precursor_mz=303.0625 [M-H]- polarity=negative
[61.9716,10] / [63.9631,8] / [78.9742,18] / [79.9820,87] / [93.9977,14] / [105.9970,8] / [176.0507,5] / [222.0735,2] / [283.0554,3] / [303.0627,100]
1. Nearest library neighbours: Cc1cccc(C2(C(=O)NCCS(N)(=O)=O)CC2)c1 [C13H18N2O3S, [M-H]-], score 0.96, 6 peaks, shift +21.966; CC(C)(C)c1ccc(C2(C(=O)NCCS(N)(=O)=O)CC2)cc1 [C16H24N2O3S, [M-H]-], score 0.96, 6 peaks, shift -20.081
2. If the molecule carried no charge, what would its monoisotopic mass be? 304.0693
3. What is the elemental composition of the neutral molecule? C12H14F2N2O3S
4. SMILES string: NS(=O)(=O)CCNC(=O)C1CC1c1cc(F)ccc1F
5. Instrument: Bruker timsTOF Pro 2
6. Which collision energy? stepped 20/40/60 eV
7. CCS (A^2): 171.8
